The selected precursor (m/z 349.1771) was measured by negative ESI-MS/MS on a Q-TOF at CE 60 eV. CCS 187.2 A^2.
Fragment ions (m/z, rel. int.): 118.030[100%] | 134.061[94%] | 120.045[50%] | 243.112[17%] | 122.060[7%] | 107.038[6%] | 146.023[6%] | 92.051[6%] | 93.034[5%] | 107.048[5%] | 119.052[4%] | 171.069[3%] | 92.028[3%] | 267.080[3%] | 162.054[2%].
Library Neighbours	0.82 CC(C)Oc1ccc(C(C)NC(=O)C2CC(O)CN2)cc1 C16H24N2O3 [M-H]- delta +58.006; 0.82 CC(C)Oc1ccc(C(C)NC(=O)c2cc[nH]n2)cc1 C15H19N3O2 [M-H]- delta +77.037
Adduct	[M-H]-
Neutral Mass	350.1842
Formula	C18H26N2O5
Fragments	243.112 C14H15N2O2-, 134.061 C8H8NO-, 122.060 C7H8NO-, 120.045 C7H6NO-, 119.052 C8H7O-, 107.038 C6H5NO-, 93.034 C6H5O-, 92.051 C6H6N-
Smiles	COCC1(C(=O)O)CCCN1CC(=O)N(C)Cc1ccc(OC)cc1
